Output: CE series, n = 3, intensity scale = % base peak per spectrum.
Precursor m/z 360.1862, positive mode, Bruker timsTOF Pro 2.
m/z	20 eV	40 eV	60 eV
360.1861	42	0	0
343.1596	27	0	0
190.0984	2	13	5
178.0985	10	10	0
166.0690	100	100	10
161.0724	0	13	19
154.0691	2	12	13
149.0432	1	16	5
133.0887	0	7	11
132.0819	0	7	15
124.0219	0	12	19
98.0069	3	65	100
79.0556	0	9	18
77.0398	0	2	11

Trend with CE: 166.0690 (C9H12NS+) dominant early, 98.0069 (C4H4NS+) dominant late.
What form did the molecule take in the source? [M+H]+
Major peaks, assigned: 343.1596 C18H23N4OS+, 190.0984 C10H12N3O+, 178.0985 C9H12N3O+, 166.0690 C9H12NS+, 161.0724 C9H9N2O+, 154.0691 C8H12NS+, 149.0432 C9H9S+, 124.0219 C6H6NS+
Give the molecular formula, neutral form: C18H25N5OS
Translate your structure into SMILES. NC(=O)c1cnn2c1CC(CNCc1cnc(C3CCCC3)s1)CC2
